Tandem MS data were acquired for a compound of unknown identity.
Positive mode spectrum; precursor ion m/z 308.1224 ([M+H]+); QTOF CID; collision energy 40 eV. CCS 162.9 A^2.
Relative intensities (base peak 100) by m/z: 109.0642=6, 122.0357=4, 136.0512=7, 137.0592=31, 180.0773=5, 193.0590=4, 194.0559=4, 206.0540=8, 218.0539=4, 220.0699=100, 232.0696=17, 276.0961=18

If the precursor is [M+H]+, then M = 308.1224 - 1.0073 = 307.1151 Da.
Mass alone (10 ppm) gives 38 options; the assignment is C12H16F3N3O3, error +2.4 ppm, RDBE 5.
Main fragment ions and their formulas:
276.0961 C11H13F3N3O2+, loss of methanol (CH4O)
232.0696 C9H9F3N3O+, loss of C3H8O2
220.0699 C8H9F3N3O+, loss of C4H8O2
218.0539 C8H7F3N3O+, loss of C4H10O2
206.0540 C7H7F3N3O+, loss of C5H10O2
194.0559 C8H8N3O3+, loss of C4H9F3
180.0773 C8H10N3O2+, loss of C4H7F3O
Structural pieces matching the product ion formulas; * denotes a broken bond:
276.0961 *CC1CN(c2ccc(OCC(F)(F)F)nn2)CCO1
232.0696 *CCN(C*)c1ccc(OCC(F)(F)F)nn1
180.0773 *Oc1ccc(N2CCOC(*)C2)nn1
Output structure COCC1CN(c2ccc(OCC(F)(F)F)nn2)CCO1, formula C12H16F3N3O3.
